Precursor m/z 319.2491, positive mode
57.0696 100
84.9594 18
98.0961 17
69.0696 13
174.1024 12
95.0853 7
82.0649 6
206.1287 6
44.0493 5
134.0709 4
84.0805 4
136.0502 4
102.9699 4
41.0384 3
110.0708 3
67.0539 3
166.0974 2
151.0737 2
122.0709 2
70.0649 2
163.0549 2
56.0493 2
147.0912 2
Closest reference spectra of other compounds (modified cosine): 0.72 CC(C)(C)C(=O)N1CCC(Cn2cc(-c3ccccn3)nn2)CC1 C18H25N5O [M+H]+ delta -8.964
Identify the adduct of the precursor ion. [M+H]+
Calculate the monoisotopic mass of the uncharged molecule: 318.2420
Candidate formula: C18H30N4O
Peak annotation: 206.1287 C11H16N3O+, 174.1024 C10H12N3+, 134.0709 C7H8N3+, 98.0961 C6H12N+, 82.0649 C5H8N+, 69.0696 C5H9+, 57.0696 C4H9+, 44.0493 C2H6N+
Characteristic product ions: 84.0805 = tetrahydropyridinium (piperidine type), 57.0696 = butyl cation
Total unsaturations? 6
Please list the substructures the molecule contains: amide, piperidine
What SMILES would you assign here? CC(C)(C)C(=O)N1CCCC(Cn2cc(C3CCCC3)nn2)C1
Instrument: Orbitrap ID-X
Collision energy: NCE 60
